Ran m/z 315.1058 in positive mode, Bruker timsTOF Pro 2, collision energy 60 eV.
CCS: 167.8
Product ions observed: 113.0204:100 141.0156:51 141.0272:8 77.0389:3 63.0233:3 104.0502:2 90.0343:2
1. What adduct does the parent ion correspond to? [M+H]+
2. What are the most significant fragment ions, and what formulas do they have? 141.0156 C7H3F2O+, 113.0204 C6H3F2+
3. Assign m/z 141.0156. C7H3F2O+
4. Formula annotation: C16H12F2N4O
5. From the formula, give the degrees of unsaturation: 12
6. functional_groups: amide, benzene ring, aryl fluoride
7. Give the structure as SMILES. n1cn(C)c(-c2ccccc2NC(=O)c2cc(F)ccc2F)n1
